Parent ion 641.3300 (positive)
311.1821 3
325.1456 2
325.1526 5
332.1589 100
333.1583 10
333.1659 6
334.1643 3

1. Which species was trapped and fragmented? [2M+Na]+
2. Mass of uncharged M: 309.1689
3. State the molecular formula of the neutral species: C15H23N3O4
4. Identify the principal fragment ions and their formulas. 332.1589 C15H23N3NaO4+
5. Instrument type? Bruker timsTOF Pro 2
6. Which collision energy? 20 eV
7. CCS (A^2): 256.4
